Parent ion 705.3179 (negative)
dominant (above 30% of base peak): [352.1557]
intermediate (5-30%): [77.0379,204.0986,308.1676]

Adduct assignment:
[2M-H]-
Monoisotopic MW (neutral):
353.1627
Which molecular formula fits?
C21H23NO4
Which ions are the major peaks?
352.1557 C21H22NO4-; 308.1676 C20H22NO2-; 77.0379 C6H5-
Which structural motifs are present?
carboxylic acid; amide; benzene ring; piperidine
What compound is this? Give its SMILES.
O=C(O)c1ccc(C(=O)N2CCC(OCCc3ccccc3)CC2)cc1
Which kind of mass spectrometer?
Bruker timsTOF Pro 2
CE:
stepped 20/40/60 eV
CCS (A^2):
263.1
